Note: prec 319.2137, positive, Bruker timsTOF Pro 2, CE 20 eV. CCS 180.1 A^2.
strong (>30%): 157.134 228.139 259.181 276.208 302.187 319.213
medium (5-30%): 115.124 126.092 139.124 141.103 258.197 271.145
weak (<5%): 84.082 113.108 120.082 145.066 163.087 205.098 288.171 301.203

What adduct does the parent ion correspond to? [M+H]+
If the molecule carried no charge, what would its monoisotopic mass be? 318.2056
Parent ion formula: C17H27N4O2+
Molecular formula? C17H26N4O2
Predicted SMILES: CNCC1CCCN1C(=O)CC(NC(N)=O)c1cccc(C)c1
